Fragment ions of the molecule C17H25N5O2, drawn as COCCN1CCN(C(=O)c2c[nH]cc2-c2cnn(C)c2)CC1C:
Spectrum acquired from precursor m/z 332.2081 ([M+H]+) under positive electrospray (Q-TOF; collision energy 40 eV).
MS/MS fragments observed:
84.081 ... 3.3, 98.097 ... 2.0, 102.092 ... 11.0, 116.108 ... 2.2, 119.061 ... 5.4, 127.123 ... 14.9, 133.040 ... 20.5, 146.072 ... 5.4, 159.043 ... 21.8, 159.150 ... 68.8, 174.067 ... 100.0
CCS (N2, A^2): 177.0
